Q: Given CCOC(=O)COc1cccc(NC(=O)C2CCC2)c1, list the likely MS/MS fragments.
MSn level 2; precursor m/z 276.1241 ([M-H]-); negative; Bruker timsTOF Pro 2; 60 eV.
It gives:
#mz	rel_int	label
91.018	0.15	C6H3O-
107.039	0.10	C6H5NO-
108.046	0.09	C6H6NO-
131.037	0.04
134.024	1.00	C7H4NO2-
Ion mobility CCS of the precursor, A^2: 169.0
